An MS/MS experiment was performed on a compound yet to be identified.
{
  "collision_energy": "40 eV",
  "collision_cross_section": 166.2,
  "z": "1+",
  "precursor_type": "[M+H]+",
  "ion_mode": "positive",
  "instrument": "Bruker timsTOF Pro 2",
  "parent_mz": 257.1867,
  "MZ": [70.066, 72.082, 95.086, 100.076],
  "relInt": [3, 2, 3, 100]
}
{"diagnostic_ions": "100.076 = methylene-morpholinium", "formula": "C13H24N2O3", "groups": "amide; alcohol; tertiary amine; morpholine", "name": "N-[(1-hydroxycyclohexyl)methyl]-2-(morpholin-4-yl)acetamide", "smiles": "O=C(CN1CCOCC1)NCC1(O)CCCCC1"}
